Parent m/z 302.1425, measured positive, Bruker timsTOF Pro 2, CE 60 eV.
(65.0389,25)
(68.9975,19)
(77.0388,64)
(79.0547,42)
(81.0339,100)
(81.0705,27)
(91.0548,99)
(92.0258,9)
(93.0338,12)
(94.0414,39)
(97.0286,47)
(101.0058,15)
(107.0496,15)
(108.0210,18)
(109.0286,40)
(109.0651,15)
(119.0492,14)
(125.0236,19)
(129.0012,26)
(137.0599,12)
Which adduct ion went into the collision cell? [M+H]+
Computed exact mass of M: 301.1348
Which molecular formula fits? C14H23NO4S
The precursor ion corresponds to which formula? C14H24NO4S+
Which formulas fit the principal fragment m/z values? 119.0492 C8H7O+; 109.0651 C7H9O+; 107.0496 C7H7O+; 91.0548 C7H7+; 77.0388 C6H5+
Any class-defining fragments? 77.0388 = phenyl
Structure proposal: CCOc1ccc(OCC)c(S(=O)(=O)NCC(C)C)c1
